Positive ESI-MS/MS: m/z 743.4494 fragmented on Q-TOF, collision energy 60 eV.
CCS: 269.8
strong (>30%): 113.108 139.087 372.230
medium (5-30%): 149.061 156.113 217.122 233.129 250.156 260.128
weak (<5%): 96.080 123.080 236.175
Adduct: [2M+H]+
Formula: C21H29N3O3
Precursor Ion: C42H59N6O6+
Smiles: c1c(C2(CNC(=O)N3CC4CCC3CN4)CCCC2)ccc2c1OCCO2
